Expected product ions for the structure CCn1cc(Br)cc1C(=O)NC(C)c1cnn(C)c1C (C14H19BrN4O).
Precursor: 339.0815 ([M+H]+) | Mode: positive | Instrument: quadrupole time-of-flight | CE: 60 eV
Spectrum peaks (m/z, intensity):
S (>30%): m/z 123.0926
M (5-30%): m/z 80.0503	82.0660	92.0502	93.0582	95.0741	97.0770	108.0688	143.9448	171.9399	199.9714
W (<5%): m/z 94.0662	95.0617	107.0613	116.9343	181.9599
CCS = 180.0
